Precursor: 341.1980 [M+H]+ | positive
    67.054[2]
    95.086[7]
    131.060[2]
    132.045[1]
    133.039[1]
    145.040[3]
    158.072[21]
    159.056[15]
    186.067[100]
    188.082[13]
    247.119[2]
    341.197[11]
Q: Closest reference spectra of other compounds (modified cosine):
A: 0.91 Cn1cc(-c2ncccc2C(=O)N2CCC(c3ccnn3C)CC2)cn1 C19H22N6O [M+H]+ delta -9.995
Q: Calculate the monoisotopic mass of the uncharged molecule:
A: 340.1899
Q: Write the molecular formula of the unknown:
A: C19H24N4O2
Q: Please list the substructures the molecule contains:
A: amide; pyridine; morpholine; pyrazole
Q: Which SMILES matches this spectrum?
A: Cn1cc(-c2ncccc2C(=O)N2CCOC3(CCCCC3)C2)cn1
Q: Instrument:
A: Bruker timsTOF Pro 2
Q: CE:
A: 40 eV
Q: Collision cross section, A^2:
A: 182.2
